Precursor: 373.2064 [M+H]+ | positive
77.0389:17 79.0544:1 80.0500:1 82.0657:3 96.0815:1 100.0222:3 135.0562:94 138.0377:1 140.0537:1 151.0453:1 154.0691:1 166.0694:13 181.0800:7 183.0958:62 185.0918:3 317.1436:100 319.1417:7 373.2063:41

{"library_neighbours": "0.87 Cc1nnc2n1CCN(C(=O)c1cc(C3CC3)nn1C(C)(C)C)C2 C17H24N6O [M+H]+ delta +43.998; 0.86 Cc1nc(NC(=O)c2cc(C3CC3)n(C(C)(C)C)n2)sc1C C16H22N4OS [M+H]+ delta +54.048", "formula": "C20H28N4OS", "neutral_losses": "C4H8 (butene) to 317.1436", "smiles": "Cc1cnc(C2CCN(C(=O)c3cc(C4CC4)n(C(C)(C)C)n3)CC2)s1", "instrument": "Bruker timsTOF Pro 2", "collision_energy": "20/40/60 eV combined", "ccs": "195.7"}
